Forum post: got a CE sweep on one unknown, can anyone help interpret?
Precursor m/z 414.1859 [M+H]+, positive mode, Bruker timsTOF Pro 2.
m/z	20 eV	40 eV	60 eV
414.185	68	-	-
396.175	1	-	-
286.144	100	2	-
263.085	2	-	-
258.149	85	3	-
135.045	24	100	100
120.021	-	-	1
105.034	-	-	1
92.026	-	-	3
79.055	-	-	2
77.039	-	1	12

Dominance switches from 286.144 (C17H20NO3+) to 135.045 (C8H7O2+) across the collision energy range.
Fragments	286.144 C17H20NO3+; 258.149 C16H20NO2+; 135.045 C8H7O2+; 77.039 C6H5+
Formula	C22H27N3O3S
Smiles	Cc1nc(NC(=O)C2CC3CCCCC3N2C(=O)c2ccccc2OC)sc1C
